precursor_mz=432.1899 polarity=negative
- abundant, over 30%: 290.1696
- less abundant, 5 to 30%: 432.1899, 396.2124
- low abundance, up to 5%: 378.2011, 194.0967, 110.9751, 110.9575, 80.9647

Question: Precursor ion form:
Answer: [M+Cl]-
Question: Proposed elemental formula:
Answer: C23H31N3OS
Question: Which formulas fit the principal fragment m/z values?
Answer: 396.2124 C23H30N3OS-, 378.2011 C23H28N3S-, 290.1696 C16H24N3S-, 194.0967 C14H12N-
Question: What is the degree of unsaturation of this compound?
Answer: 10
Question: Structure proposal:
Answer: c1ccccc1C(O)C(NC(=S)NC1CCCCC1N(C)C)c1ccccc1
Question: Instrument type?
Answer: Orbitrap ID-X
Question: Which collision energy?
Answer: stepped or merged NCE 20/30/60
